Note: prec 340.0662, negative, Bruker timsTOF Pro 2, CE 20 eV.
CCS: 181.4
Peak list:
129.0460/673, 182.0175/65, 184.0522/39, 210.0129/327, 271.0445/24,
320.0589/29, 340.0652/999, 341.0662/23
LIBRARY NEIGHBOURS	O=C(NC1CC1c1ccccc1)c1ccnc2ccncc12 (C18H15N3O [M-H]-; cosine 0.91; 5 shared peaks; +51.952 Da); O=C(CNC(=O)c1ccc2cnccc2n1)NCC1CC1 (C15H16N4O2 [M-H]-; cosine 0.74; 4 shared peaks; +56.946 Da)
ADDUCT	[M-H]-
NEUTRAL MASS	341.0731
FORMULA	C18H13ClFN3O
RDBE	13
SMILES	O=C(NC1CC1c1ccc(Cl)c(F)c1)c1ccnc2ccncc12
